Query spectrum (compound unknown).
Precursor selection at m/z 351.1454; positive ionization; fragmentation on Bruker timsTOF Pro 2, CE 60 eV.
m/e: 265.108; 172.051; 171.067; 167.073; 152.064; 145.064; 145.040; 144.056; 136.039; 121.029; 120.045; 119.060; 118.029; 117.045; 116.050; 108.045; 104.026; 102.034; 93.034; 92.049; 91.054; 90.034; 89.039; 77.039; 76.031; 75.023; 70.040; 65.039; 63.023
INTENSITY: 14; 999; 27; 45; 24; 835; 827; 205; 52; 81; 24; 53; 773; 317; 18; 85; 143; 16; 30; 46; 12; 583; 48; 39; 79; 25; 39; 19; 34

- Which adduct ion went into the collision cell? [M+H]+
- What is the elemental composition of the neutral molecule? C19H18N4O3
- Annotated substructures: ester; amide; benzene ring
- Structure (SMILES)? CCCOC(=O)c1ccc(NC(=O)c2ccc(-n3cncn3)cc2)cc1
